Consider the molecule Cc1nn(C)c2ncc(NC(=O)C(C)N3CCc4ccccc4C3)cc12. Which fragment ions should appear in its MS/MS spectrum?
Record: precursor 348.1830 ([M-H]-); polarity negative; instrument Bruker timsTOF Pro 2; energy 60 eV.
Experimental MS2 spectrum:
Large (above 30% of base peak) | 146.060 105.034
Medium (5-30%) | 215.095 [C11H11N4O-] 200.070 [C10H8N4O-] 185.047 161.083 [C8H9N4-] 120.057
Small (below 5%) | 199.061 [C10H7N4O-]
Ion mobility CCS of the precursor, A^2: 195.6
